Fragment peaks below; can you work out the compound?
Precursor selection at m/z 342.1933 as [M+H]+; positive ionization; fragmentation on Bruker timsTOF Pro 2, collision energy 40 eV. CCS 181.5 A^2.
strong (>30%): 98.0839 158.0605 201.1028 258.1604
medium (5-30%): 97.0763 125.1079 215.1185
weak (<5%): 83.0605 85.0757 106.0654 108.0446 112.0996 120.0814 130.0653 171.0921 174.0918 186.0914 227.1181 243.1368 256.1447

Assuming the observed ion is [M+H]+, M is 342.1933 - 1.0073 = 341.1860 Da.
Candidate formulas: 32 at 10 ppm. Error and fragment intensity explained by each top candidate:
C10H25ClFN9O +1.6 ppm, 83%
C9H25FN9O2P +2.2 ppm, 95%
C18H23N5O2 +2.5 ppm, 100%
C10H27N7O4S +4.4 ppm, 84%
C13H24ClN9 +5.0 ppm, 84%
Best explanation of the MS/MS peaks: C18H23N5O2 (+2.5 ppm, RDBE 10).
Breaking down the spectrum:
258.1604 C15H20N3O+, loss of C3H4N2O
215.1185 C13H15N2O+, loss of C5H9N3O
201.1028 C12H13N2O+, loss of C6H11N3O
158.0605 C10H8NO+, loss of C8H16N4O
125.1079 C7H13N2+, loss of C11H11N3O2
98.0839 C5H10N2+, loss of C13H14N3O2
97.0763 C5H9N2+, loss of C13H15N3O2
Correct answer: Cc1nnc(CN2CCN(C3CCN(c4ccccc4)C3=O)CC2)o1 with formula C18H23N5O2
